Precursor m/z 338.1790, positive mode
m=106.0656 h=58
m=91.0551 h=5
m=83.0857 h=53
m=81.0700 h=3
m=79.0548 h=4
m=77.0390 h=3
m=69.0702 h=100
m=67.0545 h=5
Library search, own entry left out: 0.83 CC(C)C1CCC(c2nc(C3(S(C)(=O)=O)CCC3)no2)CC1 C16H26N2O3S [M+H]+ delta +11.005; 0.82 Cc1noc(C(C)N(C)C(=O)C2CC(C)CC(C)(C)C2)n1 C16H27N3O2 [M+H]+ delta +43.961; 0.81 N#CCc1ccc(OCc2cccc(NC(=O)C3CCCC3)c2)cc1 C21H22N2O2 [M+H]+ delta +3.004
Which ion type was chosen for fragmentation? [M+H]+
neutral_monoisotopic_mass: 337.1712
Candidate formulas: C8H23ClF3N9 (+0.1 ppm), C18H27NO3S (+1.7 ppm), C19H20FN5 (+4.3 ppm), C12H28N5O2PS (+4.7 ppm), C11H21F6N5 (+4.8 ppm); 31 CHNOPSFCl formulas within 10 ppm
Elemental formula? C18H27NO3S
Interpreted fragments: 106.0656 C7H8N+; 91.0551 C7H7+; 83.0857 C6H11+; 79.0548 C6H7+; 77.0390 C6H5+; 69.0702 C5H9+; 67.0545 C5H7+
Structural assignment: CC1CC(C(=O)Nc2ccccc2CS(C)(=O)=O)CC(C)(C)C1
Instrument: Bruker timsTOF Pro 2
Collision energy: 60 eV
CCS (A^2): 182.9
